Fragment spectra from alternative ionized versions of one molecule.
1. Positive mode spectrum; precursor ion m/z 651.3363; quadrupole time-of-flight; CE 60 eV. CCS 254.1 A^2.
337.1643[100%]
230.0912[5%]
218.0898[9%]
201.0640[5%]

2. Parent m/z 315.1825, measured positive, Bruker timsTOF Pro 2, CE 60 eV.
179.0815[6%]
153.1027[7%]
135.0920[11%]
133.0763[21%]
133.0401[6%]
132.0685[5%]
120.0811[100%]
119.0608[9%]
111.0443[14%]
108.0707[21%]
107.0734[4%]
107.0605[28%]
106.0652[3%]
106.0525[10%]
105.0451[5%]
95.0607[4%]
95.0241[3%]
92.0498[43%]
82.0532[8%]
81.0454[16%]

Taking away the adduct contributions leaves 314.1735 from 651.3363 as [2M+Na]+; 314.1752 from 315.1825 as [M+H]+.
- Which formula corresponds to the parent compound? C17H22N4O2
- For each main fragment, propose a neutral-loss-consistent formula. from the [M+H]+ precursor, 133.0763 C8H9N2+, 120.0811 C8H10N+, 107.0605 C6H7N2+, 92.0498 C6H6N+, 81.0454 C4H5N2+
- Inferred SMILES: C(CNC(=O)C1CCCOC1c1ncc[nH]1)c1ncccc1C
